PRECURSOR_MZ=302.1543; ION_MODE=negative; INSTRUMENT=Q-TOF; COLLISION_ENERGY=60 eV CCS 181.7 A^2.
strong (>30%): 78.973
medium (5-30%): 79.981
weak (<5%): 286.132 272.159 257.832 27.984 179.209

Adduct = [M-H]-
Candidate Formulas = C13H25N3O3S (-0.3 ppm), C14H26NO4P (+5.4 ppm), C18H22FNO2 (-6.2 ppm); 21 CHNOPSFCl formulas within 10 ppm
Formula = C13H25N3O3S
Fragments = 79.981 H2NO2S-; 78.973 HNO2S-
Smiles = CC(C)=CCCNC(=O)N1CCC(CS(N)(=O)=O)CC1
